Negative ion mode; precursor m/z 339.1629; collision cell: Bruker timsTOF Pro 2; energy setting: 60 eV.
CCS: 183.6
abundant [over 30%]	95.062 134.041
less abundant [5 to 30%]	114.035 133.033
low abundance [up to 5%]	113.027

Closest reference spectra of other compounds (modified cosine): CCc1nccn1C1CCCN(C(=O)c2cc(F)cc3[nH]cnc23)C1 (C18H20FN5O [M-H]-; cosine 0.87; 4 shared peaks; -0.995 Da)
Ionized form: [M-H]-
Candidate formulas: C19H21FN4O (+0.7 ppm), C9H19F3N10O (+1.9 ppm), C15H30Cl2N2O2 (+5.1 ppm); 43 CHNOPSFCl formulas within 10 ppm
MolecularFormula: C19H21FN4O
Propose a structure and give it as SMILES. Cc1cc(C)n(CC2CCCN2C(=O)c2cc3cc(F)ccc3[nH]2)n1
